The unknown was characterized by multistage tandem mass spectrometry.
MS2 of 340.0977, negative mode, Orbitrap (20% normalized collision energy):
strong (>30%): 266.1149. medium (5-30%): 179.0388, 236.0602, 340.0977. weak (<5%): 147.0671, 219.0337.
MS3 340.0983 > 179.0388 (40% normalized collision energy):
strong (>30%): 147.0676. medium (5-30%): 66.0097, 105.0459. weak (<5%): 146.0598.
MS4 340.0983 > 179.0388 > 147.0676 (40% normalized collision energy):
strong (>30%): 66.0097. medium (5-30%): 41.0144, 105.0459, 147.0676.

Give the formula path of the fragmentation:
C15H14N7OS- -(C8H7N3O)-> C7H7N4S- -(S)-> C7H7N4-
PRECURSOR_TYPE: [M-H]-
Molecular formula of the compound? C15H15N7OS
Any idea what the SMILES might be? Cc1cc(C)n2nc(SCC(=O)NN=Cc3cccnc3)nc2n1
